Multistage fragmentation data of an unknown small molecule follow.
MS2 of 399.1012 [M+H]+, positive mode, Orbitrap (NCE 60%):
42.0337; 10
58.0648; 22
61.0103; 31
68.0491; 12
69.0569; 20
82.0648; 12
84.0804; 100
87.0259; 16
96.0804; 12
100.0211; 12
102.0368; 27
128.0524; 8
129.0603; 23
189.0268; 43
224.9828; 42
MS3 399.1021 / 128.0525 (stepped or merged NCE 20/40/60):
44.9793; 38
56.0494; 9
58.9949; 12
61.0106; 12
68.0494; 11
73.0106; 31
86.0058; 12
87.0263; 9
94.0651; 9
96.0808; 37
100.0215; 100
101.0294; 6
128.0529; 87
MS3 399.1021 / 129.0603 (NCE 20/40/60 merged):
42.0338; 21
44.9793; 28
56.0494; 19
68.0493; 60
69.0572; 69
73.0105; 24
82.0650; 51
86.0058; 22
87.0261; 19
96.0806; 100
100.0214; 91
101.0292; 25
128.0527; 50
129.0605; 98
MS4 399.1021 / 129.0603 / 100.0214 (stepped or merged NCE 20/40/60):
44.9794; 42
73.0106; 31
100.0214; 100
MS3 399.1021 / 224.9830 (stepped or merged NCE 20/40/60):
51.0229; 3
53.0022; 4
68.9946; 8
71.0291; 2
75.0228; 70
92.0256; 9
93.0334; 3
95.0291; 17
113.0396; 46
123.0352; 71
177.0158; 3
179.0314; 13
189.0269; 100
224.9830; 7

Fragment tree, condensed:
C15H22F3N2O3S2+, minus C9H12F3NO3S gives C6H10NS+
C15H22F3N2O3S2+, minus C9H11F3NO3S gives C6H11NS+, minus C2H5 gives C4H6NS+
C15H22F3N2O3S2+, minus C8H18N2S gives C7H4F3O3S+
Question: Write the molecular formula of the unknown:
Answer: C15H21F3N2O3S2
Question: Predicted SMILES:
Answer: CN(C)CC1CSCCCN1S(=O)(=O)c1ccc(OC(F)(F)F)cc1
